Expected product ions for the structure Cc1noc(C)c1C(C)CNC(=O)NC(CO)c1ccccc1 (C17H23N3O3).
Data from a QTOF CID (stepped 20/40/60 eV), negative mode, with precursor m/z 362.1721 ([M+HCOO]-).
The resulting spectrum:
strong (>30%): 118.067 [C8H8N-],286.156 [C16H20N3O2-],298.156 [C17H20N3O2-] | medium (5-30%): 77.039 [C6H5-],149.072 [C8H9N2O-],179.082 [C9H11N2O2-],195.114 [C10H15N2O2-],316.167 [C17H22N3O3-],362.172 | weak (<5%): 153.103 [C8H13N2O-]
CCS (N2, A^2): 188.2
